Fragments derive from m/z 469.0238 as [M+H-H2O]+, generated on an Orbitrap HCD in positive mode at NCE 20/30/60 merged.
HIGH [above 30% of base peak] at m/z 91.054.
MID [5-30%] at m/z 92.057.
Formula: C24H16Cl2O7
Fragments: 91.054 C7H7+
Rdbe: 16
Class: Organoheterocyclic compounds > Benzopyrans > 1-benzopyrans
Groups: carboxylic acid; ester; benzene ring; aryl chloride
Smiles: CC(=O)Oc1cc2c(cc1Cl)C(c1ccccc1C(=O)O)c1cc(Cl)c(OC(C)=O)cc1O2
